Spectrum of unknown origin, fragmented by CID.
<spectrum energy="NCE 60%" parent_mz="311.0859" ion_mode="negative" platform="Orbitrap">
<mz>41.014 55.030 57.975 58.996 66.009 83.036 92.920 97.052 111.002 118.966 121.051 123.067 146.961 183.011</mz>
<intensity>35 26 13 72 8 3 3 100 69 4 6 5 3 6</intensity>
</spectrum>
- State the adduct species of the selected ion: [M-H]-
- Deduce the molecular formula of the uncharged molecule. C10H16N8S2
- Molecular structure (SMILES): CN=C(NC#N)NCCSCc1csc(N=C(N)N)n1
- Annotated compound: Tiotidine
